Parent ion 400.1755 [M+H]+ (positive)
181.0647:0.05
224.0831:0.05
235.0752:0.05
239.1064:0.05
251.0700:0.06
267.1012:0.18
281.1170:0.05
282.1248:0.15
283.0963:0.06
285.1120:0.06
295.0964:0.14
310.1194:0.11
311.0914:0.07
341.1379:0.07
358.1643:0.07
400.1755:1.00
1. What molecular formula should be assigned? C22H25NO6
2. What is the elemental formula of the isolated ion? C22H26NO6+
3. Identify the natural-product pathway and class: Alkaloids; Tyrosine alkaloids
4. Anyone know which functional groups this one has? amide; methoxy; benzene ring
5. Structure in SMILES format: COc1cc2c(c(OC)c1OC)-c1ccc(OC)c(=O)cc1C(NC(C)=O)CC2
6. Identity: colchicine
7. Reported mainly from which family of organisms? Colchicaceae
8. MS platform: Orbitrap ID-X, MSn scans merged into one pseudo-MS2
9. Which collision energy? merged NCE 20/40/45/60
